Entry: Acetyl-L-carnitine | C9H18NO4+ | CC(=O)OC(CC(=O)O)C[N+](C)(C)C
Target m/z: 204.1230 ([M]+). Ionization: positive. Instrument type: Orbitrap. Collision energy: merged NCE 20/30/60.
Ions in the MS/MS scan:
major: 85.028 | moderate: 204.124 60.081 145.050 43.018 57.033 | minor: 144.102 84.081
